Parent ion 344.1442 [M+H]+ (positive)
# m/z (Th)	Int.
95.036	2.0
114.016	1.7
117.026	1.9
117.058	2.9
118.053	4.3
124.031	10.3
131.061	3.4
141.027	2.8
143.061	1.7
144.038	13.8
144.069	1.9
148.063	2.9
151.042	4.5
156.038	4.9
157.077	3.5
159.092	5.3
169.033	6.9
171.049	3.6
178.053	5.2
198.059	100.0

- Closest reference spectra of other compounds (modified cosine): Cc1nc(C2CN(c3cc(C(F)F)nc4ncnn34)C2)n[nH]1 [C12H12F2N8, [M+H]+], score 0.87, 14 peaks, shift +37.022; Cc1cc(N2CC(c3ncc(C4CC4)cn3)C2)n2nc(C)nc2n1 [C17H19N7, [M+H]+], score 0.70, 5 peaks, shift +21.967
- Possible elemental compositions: C23H18FNO (-0.9 ppm), C16H15F2N7 (+3.6 ppm), C15H17N7O3 (-6.9 ppm); 57 CHNOPSFCl formulas within 10 ppm
- Provide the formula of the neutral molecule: C16H15F2N7
- Assigned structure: FC(F)c1cc(N2CC(c3ncc(C4CC4)cn3)C2)n2ncnc2n1
- Instrument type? Bruker timsTOF Pro 2
- Energy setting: 60 eV
- CCS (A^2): 185.2
